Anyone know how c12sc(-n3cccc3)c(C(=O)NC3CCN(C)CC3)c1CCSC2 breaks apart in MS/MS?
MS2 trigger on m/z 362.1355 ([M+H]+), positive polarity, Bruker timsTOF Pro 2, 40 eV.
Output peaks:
98.0968	0.14
152.9833	0.04
180.9782	0.22
182.9744	0.03
186.0377	0.03
187.0456	0.04
188.0293	0.03
202.0327	0.19
214.0329	0.03
215.0405	0.04
220.0256	0.04
230.0091	0.02
248.0204	1.00
250.0167	0.11
Ion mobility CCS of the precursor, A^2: 187.4
